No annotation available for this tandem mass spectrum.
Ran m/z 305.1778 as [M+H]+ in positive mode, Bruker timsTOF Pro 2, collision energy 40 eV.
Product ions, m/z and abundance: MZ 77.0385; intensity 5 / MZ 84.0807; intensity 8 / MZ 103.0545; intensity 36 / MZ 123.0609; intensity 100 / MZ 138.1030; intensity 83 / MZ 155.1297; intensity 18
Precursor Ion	C16H22FN4O+
Formula	C16H21FN4O
Groups	amide, benzene ring, aryl fluoride
Smiles	CC(C(=O)NCc1n[nH]c(C(C)(C)C)n1)c1ccccc1F
